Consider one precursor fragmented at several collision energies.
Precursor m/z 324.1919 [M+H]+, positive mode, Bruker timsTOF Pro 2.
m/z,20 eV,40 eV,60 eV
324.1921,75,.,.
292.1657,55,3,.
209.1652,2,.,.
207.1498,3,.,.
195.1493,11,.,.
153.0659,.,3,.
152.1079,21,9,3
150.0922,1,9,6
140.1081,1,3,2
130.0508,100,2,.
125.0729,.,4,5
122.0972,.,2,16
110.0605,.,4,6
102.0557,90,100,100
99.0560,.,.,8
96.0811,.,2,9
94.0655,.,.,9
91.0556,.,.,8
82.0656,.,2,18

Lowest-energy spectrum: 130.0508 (C5H8NO3+) on top. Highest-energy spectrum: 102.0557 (C4H8NO2+) on top.
FRAGMENTS	292.1657 C15H22N3O3+, 195.1493 C11H19N2O+, 152.1079 C9H14NO+, 130.0508 C5H8NO3+, 122.0972 C8H12N+, 102.0557 C4H8NO2+, 82.0656 C5H8N+
FORMULA	C16H25N3O4
SMILES	C1(N2C(=O)CCC3CN(C(=O)CN(C)C(=O)OC)CCC32)CC1
